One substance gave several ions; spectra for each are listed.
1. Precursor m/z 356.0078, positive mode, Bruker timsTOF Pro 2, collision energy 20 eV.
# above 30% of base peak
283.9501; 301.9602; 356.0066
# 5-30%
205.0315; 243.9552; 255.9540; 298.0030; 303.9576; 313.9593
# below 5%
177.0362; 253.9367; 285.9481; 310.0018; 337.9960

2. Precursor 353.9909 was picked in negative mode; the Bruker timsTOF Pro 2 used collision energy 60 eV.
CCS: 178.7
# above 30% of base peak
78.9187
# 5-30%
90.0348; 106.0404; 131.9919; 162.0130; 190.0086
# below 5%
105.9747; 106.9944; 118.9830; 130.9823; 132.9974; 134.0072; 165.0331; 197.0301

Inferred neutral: 355.0005 from 356.0078 as [M+H]+, 354.9982 from 353.9909 as [M-H]-
Q: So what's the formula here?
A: C13H14BrN3O2S
Q: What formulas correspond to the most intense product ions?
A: from the [M-H]- precursor, 162.0130 C7H4N3S-, 131.9919 C7H2NS-, 106.0404 C5H4N3-, 90.0348 C6H4N-, 78.9187 Br-
Q: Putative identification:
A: N-[3-(5-bromothiophen-2-yl)-1H-pyrazol-5-yl]-2-(cyclopropylmethoxy)acetamide
Q: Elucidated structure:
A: O=C(COCC1CC1)Nc1cc(-c2ccc(Br)s2)n[nH]1
